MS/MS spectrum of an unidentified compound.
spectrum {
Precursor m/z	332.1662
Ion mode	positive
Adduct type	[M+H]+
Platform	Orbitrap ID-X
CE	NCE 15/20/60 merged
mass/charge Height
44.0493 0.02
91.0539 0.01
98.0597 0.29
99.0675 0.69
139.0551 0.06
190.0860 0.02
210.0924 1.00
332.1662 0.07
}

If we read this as [M+H]+, the neutral should be 332.1662 - 1.0073 = 331.1589 Da.
formula_candidates=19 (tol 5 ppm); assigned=C19H22FNO3; error=+1.7 ppm; rdbe=9
Proposed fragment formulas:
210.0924 C11H13FNO2+, loss of C8H10O
139.0551 C8H8FO+, loss of C11H15NO2
99.0675 C5H9NO+, loss of C14H14FO2
98.0597 C5H8NO+, loss of C14H15FO2
Rough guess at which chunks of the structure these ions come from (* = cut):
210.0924 *CCNC(=O)C(C)Oc1ccccc1F
139.0551 *C(C)Oc1ccccc1F
99.0675 *CCNC(=O)C(*)C
98.0597 *CCNC(=O)C(*)C
Identified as Cc1cc(C)cc(OCCNC(=O)C(C)Oc2ccccc2F)c1 (molecular formula C19H22FNO3).
